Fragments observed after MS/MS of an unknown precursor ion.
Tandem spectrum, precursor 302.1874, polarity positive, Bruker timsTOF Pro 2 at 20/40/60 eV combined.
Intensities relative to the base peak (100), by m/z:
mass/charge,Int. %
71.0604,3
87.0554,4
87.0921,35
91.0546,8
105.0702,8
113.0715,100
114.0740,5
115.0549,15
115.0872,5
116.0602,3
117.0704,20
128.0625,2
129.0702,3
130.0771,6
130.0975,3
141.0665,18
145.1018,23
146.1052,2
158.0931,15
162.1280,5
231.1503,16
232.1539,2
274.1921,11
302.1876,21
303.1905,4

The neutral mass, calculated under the [M+H]+ assumption, is 302.1874 - 1.0073 = 301.1801 Da.
Candidates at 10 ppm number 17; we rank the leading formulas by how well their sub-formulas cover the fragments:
C17H23N3O2 +3.6 ppm, 93%
C10H20FN9O +8.8 ppm, 72%
C14H24FN3O3 -0.2 ppm, 65%
C14H27N3O2S -7.6 ppm, 64%
C8H25FN7O2P +3.3 ppm, 44%
Unlike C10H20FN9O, C17H23N3O2 can explain m/z 141.0665, namely as C6H9N2O2+.
Formula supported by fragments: C17H23N3O2, +3.6 ppm, RDBE 8.
Diagnostic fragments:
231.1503 C14H19N2O+, loss of C3H5NO
158.0931 C6H12N3O2+, loss of C11H12
145.1018 C11H13+, loss of C6H11N3O2
141.0665 C6H9N2O2+, loss of C11H15N
117.0704 C9H9+, loss of C8H15N3O2
113.0715 C5H9N2O+, loss of C12H15NO
87.0921 C4H11N2+, loss of C13H13NO2
The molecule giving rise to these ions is Cc1ccccc1C1(CNC(=O)N2CCNC(=O)C2C)CC1 (C17H23N3O2).
